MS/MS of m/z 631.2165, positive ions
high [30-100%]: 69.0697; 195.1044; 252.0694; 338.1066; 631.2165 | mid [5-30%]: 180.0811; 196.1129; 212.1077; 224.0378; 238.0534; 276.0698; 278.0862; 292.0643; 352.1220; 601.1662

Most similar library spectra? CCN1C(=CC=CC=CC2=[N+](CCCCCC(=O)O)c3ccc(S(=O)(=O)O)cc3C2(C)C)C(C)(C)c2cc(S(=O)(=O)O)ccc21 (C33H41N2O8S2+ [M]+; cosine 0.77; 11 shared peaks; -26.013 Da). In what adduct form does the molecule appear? [M+H]+. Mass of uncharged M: 630.2070. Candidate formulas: C31H30F4N4O6 (-1.5 ppm), C35H31ClN8S (+1.8 ppm), C29H32F2N6O6S (+3.2 ppm), C18H36F5N10O3PS2 (+3.4 ppm), C31H38N2O8S2 (+3.6 ppm); 462 CHNOPSFCl formulas within 5 ppm. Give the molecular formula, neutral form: C31H38N2O8S2. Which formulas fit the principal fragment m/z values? 352.1220 C17H22NO5S+, 338.1066 C16H20NO5S+, 292.0643 C14H14NO4S+, 276.0698 C14H14NO3S+, 252.0694 C12H14NO3S+, 238.0534 C11H12NO3S+, 224.0378 C10H10NO3S+, 69.0697 C5H9+. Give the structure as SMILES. CCN1C(=CC=CC2=[N+](CCCCCC(=O)O)c3ccc(S(=O)(=O)O)cc3C2(C)C)C(C)(C)c2cc(S(=O)(=O)[O-])ccc21. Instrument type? Orbitrap ID-X. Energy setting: stepped or merged NCE 20/45/60.
